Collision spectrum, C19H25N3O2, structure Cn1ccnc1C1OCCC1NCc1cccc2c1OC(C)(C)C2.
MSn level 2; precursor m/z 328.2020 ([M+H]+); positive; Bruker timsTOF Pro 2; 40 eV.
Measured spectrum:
161.097 (100, C11H13O+), 133.102 (3, C10H13+), 133.066 (2, C9H9O+), 119.050 (40, C8H7O+), 105.071 (3, C8H9+), 91.055 (8, C7H7+)
Collision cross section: 176.3
